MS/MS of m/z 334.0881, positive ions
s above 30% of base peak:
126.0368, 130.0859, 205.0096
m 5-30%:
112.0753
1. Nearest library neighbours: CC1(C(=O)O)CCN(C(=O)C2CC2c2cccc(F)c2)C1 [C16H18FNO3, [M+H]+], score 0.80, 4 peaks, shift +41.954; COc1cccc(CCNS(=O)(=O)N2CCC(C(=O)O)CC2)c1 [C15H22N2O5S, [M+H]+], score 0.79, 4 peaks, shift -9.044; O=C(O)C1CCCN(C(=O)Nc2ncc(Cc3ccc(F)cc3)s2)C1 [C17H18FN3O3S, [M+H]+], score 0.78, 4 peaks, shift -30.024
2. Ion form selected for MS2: [M+H]+
3. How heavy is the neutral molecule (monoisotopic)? 333.0817
4. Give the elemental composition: C12H19N3O4S2
5. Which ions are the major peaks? 205.0096 C6H9N2O2S2+; 130.0859 C6H12NO2+; 126.0368 C6H8NS+
6. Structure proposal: Cc1csc(C(C)NS(=O)(=O)N2CCCC(C(=O)O)C2)n1
7. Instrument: Orbitrap ID-X
8. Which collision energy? NCE 30
